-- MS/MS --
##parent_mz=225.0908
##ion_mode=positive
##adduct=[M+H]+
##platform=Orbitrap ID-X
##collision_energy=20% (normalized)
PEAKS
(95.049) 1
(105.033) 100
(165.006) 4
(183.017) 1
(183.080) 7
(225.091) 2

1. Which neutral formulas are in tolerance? C15H12O2 (-0.9 ppm), C7H16N2O4S (+2.0 ppm), C10H13ClN4 (+2.9 ppm); 8 CHNOPSFCl formulas within 5 ppm
2. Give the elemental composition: C15H12O2
3. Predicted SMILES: O=C(C=Cc1ccccc1O)c1ccccc1
4. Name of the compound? 2-Hydroxychalcone
